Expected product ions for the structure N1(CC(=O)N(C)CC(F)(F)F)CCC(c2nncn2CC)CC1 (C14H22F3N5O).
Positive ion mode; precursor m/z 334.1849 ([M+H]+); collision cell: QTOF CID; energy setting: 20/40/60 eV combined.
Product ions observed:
80.0495 2 C5H6N+
81.0573 3
94.0654 6 C6H8N+
96.0809 100 C6H10N+
193.1454 25
235.1056 3 C10H14F3N2O+
334.1852 84 C14H23F3N5O+
